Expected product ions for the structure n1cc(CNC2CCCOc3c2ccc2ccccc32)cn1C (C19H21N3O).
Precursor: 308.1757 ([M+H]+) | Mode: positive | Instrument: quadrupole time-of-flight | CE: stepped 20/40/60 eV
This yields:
- 83.0594 | 10
- 95.0600 | 12
- 141.0710 | 38
- 179.0878 | 8
- 181.0663 | 9
- 182.0743 | 9
- 197.0961 | 100
- 308.1799 | 8
Collision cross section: 164.5
